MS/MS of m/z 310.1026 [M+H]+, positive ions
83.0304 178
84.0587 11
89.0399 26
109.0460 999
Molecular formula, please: C14H16FN3O2S. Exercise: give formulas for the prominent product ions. 109.0460 C7H6F+. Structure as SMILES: O=c1[nH]nc(SCc2ccccc2F)n1CC1CCCO1. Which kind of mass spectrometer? Bruker timsTOF Pro 2. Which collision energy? 60 eV. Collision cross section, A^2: 164.8.
